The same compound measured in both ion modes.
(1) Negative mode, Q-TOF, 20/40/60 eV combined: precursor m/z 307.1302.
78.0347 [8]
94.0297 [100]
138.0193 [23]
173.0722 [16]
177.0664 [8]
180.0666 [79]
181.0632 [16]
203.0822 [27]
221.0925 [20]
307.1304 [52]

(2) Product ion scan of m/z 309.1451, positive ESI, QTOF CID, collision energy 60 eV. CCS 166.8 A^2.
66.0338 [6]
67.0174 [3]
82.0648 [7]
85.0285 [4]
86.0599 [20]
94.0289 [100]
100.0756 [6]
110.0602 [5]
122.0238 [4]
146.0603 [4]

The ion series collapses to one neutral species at 308.1375 from 307.1302 as [M-H]-; 308.1378 from 309.1451 as [M+H]+.
What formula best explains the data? C15H20N2O5. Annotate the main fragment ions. from the [M-H]- precursor, 221.0925 C11H13N2O3-, 203.0822 C11H11N2O2-, 181.0632 C8H9N2O3-, 138.0193 C6H4NO3-, 94.0297 C5H4NO-. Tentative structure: CC(C)Oc1cccnc1C(=O)N1CCOC(CC(=O)O)C1.
